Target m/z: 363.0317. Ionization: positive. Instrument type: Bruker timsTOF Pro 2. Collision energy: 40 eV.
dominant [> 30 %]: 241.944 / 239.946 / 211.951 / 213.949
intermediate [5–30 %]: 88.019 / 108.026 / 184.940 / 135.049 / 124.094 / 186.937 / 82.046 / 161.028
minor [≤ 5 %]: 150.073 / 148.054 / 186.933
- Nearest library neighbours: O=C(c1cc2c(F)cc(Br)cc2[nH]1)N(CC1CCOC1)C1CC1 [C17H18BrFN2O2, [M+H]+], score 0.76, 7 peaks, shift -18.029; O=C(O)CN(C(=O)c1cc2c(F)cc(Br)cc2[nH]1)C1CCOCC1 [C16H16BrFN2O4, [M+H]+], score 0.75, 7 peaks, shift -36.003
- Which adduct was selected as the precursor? [M+H]+
- What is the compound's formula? C14H14BrF3N2O
- Which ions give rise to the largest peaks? 239.946 C9H4BrFNO+, 211.951 C8H4BrFN+, 88.019 C3H3FNO+
- Translate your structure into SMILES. CCCN(CC(F)F)C(=O)c1cc2c(F)cc(Br)cc2[nH]1
